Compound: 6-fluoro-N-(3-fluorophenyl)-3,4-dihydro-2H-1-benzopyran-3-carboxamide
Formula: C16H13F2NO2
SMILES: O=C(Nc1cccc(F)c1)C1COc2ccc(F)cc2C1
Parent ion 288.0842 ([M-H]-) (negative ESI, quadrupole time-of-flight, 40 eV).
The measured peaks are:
MAJOR [over 30%]: 137.0406 [C8H6FO-],165.0358 [C9H6FO2-],151.0563 [C9H8FO-] | MODERATE [5 to 30%]: 110.0408 [C6H5FN-] | MINOR [up to 5%]: 135.0255 [C8H4FO-],121.0455 [C8H6F-],149.0406 [C9H6FO-],90.0346 [C6H4N-]
